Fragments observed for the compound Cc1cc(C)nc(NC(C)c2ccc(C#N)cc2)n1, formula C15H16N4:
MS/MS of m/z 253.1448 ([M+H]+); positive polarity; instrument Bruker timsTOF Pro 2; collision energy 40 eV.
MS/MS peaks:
124.0879 : 1.000 "C6H10N3+", 130.0661 : 0.528 "C9H8N+", 103.0551 : 0.473 "C8H7+", 107.0612 : 0.412 "C6H7N2+", 82.0656 : 0.097, 77.0390 : 0.075 "C6H5+", 104.0499 : 0.041 "C7H6N+", 80.0498 : 0.040, 83.0607 : 0.031, 67.0296 : 0.030, 66.0345 : 0.024
CCS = 161.9
